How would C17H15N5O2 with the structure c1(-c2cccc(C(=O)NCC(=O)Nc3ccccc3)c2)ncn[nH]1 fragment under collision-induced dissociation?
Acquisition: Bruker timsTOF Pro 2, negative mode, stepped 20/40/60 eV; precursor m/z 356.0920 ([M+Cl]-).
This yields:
dominant (30-100%) at m/z 320.1154 [C17H14N5O2-].
intermediate (5-30%) at m/z 92.0507 [C6H6N-]; 169.0529; 183.0675 [C10H7N4-]; 199.0632 [C10H7N4O-]; 227.0564 [C11H7N4O2-].
minor (0-5%) at m/z 144.0562 [C8H6N3-]; 201.0767 [C10H9N4O-].
Collision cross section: 181.5
